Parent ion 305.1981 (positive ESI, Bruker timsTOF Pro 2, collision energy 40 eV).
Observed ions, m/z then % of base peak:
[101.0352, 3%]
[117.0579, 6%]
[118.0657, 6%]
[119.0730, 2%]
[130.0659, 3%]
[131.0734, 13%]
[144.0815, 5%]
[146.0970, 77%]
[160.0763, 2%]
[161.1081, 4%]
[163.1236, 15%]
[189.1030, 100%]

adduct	[M+H]+
neutral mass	304.1899
precursor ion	C16H25N4O2+
fragments	189.1030 C11H13N2O+; 163.1236 C10H15N2+; 146.0970 C10H12N+
formula	C16H24N4O2
rdbe	7
groups	amide; urea; pyridine; piperidine
smiles	CC(C)NC(=O)CNC(=O)N1CCC(c2ccccn2)CC1
